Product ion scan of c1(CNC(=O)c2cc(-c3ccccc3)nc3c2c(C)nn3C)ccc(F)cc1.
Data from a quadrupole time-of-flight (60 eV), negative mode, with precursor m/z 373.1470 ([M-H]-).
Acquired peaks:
95.030 12 C6H4F-
177.058 19
178.067 29
179.061 5
179.073 23
193.078 5
207.081 100
208.079 5
CCS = 197.2
